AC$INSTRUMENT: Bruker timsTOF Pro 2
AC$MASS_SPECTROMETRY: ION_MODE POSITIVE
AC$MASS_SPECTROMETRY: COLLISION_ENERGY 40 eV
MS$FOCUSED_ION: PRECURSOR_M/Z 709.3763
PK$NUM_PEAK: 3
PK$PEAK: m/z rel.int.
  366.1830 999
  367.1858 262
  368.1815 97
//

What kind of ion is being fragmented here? [2M+Na]+
Exact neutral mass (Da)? 343.1930
What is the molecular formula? C16H29N3O3S
